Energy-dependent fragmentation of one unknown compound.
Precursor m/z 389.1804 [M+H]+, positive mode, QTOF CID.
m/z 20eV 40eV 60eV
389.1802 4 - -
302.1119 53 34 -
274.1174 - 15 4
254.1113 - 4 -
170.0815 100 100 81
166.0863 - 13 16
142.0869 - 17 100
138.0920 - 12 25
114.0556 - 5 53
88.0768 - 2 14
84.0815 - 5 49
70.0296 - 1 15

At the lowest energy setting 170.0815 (C8H12NO3+) is the base peak; at the highest, 142.0869 (C7H12NO2+) is.
1. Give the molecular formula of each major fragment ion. 302.1119 C13H15F3N3O2+; 274.1174 C14H16N3O3+; 170.0815 C8H12NO3+; 166.0863 C9H12NO2+; 142.0869 C7H12NO2+; 114.0556 C5H8NO2+; 88.0768 C4H10NO+; 84.0815 C5H10N+
2. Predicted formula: C17H23F3N4O3
3. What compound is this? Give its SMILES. O=C(CCC(=O)N1CCCC(n2ccc(C(F)(F)F)n2)C1)N1CCOCC1
